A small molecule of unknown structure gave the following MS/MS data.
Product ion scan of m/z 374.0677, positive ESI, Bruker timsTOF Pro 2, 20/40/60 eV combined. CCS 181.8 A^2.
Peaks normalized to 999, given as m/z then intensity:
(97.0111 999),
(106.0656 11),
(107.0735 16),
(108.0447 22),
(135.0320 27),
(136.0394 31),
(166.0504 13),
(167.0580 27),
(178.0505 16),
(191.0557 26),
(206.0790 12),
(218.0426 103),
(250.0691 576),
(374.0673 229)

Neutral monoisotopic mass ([M+H]+): 374.0677 - 1.0073 = 373.0604 Da
Mass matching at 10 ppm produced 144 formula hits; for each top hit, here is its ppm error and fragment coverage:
C15H13F2NO8 -1.3 ppm, 100%
C11H9F6N5O3 -1.4 ppm, 100%
C16H14F3NO4S +2.3 ppm, 100%
Fragments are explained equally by C16H14F3NO4S and C15H13F2NO8; identified formula C16H14F3NO4S (+2.3 ppm, RDBE 9).
Here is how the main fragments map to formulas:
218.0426 C9H7F3NO2+, loss of C7H8O2S
136.0394 C7H6NO2+, loss of C9H9F3O2S
97.0111 C5H5S+, loss of C11H10F3NO4
Bond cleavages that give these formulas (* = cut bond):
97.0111 *Cc1ccsc1
The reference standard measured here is methyl 4-[2-(thiophen-3-yl)acetamido]-3-(2,2,2-trifluoroethoxy)benzoate, C16H14F3NO4S, COC(=O)c1ccc(NC(=O)Cc2ccsc2)c(OCC(F)(F)F)c1.
